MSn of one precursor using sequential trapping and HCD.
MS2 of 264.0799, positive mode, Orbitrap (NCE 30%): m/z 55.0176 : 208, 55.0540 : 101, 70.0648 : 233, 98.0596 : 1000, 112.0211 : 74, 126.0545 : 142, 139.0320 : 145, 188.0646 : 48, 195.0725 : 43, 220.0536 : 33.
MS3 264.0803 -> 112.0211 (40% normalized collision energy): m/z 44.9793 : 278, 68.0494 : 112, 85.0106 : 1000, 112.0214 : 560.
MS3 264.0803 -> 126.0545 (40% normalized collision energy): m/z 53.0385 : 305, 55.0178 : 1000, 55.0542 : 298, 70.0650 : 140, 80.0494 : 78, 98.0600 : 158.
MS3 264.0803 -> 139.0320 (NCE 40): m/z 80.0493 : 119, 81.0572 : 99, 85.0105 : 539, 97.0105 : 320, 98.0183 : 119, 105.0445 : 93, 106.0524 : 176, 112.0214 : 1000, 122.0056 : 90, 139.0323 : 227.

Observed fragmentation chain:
C12H14N3O2S+ -(C6H7NO2)-> C6H7N2S+
What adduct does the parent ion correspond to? [M+H]+
Formula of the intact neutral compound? C12H13N3O2S
Please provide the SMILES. O=C1CCC(c2nc(-c3sccc3C)no2)CN1
